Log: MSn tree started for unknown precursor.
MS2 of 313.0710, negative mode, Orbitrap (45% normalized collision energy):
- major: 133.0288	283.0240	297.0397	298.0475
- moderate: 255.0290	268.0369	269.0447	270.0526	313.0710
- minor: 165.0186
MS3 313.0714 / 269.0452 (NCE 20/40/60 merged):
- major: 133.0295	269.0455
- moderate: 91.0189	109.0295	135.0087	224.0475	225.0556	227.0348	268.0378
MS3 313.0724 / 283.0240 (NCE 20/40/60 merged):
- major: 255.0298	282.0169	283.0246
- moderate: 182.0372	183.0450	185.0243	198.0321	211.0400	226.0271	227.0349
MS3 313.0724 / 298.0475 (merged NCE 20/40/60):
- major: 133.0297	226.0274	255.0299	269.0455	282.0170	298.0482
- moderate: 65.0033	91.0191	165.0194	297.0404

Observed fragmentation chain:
C17H13O6-, minus C2H4O gives C15H9O5-
C17H13O6-, minus C2H6 gives C15H7O6-
C17H13O6-, minus CH3 gives C16H10O6-
The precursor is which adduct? [M-H]-. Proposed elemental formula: C17H14O6. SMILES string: COc1cc(OC)c2c(=O)cc(-c3ccc(O)c(O)c3)oc2c1. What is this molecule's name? 5,7-Dimethoxyluteolin.
